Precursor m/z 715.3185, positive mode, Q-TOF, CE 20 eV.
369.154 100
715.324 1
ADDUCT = [2M+Na]+
FORMULA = C17H22N4O4
PRECURSOR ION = C34H44N8NaO8+
